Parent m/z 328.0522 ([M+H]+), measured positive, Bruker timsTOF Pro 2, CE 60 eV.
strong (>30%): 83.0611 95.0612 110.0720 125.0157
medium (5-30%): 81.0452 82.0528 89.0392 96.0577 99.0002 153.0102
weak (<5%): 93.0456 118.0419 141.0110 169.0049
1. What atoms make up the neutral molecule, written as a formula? C13H14ClN3O3S
2. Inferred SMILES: Cn1nccc1CNS(=O)(=O)c1cc(Cl)cc2c1OCC2
